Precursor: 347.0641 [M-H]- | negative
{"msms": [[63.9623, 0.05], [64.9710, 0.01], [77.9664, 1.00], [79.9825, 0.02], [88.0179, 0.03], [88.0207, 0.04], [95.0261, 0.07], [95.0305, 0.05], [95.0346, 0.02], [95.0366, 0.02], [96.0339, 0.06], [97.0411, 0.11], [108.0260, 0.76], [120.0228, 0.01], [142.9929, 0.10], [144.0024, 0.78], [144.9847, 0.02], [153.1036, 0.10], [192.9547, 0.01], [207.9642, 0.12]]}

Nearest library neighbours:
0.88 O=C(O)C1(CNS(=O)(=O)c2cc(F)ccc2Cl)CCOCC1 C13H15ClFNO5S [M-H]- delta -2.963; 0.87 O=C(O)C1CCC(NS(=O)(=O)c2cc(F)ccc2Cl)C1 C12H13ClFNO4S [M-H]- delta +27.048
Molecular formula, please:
C14H18ClFN2O3S
Major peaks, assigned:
207.9642 C6H4ClFNO2S-; 97.0411 C4H5N2O-; 77.9664 NO2S-
In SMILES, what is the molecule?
CC(C)(C)N1CC(NS(=O)(=O)c2cc(F)ccc2Cl)CC1=O
Instrument:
Bruker timsTOF Pro 2
CE:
60 eV
Collision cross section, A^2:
176.9
